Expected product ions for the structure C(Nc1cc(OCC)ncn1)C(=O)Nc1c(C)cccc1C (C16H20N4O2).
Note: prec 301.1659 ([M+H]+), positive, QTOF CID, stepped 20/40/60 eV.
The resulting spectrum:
Ion m/z	Abundance
301.1666	100
124.0511	73
152.0827	24
134.0970	19
273.1350	16
152.0460	10
180.0774	8
162.0919	7
79.0293	6
147.0685	5
201.1035	5
105.0702	4
122.0971	4
144.0816	3
119.0733	3
107.0859	3
172.0766	3
120.0811	3
CCS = 180.7
